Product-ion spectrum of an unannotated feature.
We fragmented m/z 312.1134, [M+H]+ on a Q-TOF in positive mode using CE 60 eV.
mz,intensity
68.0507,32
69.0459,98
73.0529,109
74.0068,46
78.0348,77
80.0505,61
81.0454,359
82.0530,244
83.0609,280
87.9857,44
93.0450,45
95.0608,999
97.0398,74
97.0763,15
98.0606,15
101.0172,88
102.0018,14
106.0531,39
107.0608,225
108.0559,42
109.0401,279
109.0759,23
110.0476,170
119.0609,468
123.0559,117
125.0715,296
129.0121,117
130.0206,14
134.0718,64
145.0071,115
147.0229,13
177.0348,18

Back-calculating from [M+H]+, 312.1134 - 1.0073 yields a neutral mass of 311.1061 Da.
formula_candidates=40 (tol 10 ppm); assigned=C12H17N5O3S; error=+2.9 ppm; rdbe=7
Taking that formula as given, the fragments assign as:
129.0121 C4H5N2OS+, loss of C8H13N3O2
125.0715 C6H9N2O+, loss of C6H9N3O2S
123.0559 C6H7N2O+, loss of C6H11N3O2S
119.0609 C7H7N2+, loss of C5H11N3O3S
107.0608 C6H7N2+, loss of C6H11N3O3S
95.0608 C5H7N2+, loss of C7H11N3O3S
83.0609 C4H7N2+, loss of C8H11N3O3S
82.0530 C4H6N2+, loss of C8H12N3O3S
81.0454 C4H5N2+, loss of C8H13N3O3S
What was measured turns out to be COC1CC(c2ncc[nH]2)N(S(=O)(=O)c2cn(C)cn2)C1, i.e. C12H17N5O3S.
